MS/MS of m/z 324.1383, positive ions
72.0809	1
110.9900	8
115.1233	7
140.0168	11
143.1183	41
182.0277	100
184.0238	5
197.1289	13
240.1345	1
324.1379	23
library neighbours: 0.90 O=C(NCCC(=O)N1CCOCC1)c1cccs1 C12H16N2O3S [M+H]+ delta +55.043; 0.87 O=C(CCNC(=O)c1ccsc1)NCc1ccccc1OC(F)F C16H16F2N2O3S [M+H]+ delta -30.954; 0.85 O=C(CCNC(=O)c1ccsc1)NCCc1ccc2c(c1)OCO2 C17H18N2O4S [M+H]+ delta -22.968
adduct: [M+H]+
formula: C15H21N3O3S
smiles: CCN1CCCN(C(=O)CCNC(=O)c2cccs2)CC1=O
name: N-[3-(4-ethyl-3-oxo-1,4-diazepan-1-yl)-3-oxopropyl]thiophene-2-carboxamide
instrument: Bruker timsTOF Pro 2
collision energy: 20 eV
ccs: 175.3
